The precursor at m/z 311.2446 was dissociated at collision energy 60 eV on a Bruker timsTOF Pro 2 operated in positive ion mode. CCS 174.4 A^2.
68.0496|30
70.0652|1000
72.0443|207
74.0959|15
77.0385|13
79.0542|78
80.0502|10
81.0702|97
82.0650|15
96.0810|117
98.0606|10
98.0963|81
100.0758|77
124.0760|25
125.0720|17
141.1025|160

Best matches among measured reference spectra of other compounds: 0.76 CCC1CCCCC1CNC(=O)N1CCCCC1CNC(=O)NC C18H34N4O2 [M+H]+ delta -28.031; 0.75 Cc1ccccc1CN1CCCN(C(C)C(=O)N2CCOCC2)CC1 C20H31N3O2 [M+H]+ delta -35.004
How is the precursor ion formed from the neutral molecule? [M+H]+
Formulas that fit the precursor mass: C9H30N10S (-0.8 ppm), C16H30N4O2 (+1.4 ppm), C13H31FN4O3 (-2.2 ppm), C9H27FN10O (+6.4 ppm), C14H29F3N4 (+9.3 ppm); 6 CHNOPSFCl formulas within 10 ppm
Deduce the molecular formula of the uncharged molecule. C16H30N4O2
SMILES: C1CNC(C(=O)NCC2CCCN(C(=O)N(CC)CC)C2)C1
